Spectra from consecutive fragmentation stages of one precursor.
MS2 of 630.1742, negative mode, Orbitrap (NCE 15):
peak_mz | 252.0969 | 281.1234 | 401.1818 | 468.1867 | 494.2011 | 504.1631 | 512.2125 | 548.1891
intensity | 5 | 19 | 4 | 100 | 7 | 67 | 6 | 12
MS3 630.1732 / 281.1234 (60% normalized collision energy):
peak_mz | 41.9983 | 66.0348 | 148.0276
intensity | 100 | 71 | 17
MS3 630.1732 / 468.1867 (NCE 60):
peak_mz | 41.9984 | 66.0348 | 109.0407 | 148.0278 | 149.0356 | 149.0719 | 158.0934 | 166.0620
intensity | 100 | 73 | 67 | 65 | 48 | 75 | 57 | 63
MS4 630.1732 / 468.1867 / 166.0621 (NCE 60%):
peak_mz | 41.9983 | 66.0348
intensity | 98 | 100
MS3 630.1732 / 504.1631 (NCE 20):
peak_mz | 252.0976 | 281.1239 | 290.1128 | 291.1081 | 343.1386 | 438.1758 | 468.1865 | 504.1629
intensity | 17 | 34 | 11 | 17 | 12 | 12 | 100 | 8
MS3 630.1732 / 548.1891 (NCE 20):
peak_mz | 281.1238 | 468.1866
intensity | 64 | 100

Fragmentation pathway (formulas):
C26H34Cl2N5O9-, minus CH3ClO2 gives C25H31ClN5O7-
adduct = [M+HCOO]-
formula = C25H33Cl2N5O7
class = Organic acids and derivatives > Peptidomimetics > Hybrid peptides
name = Astin A
smiles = CCC1NC(=O)C2C(Cl)C(Cl)CN2C(=O)C(C(C)O)NC(=O)CC(c2ccccc2)NC(=O)C(CO)NC1=O
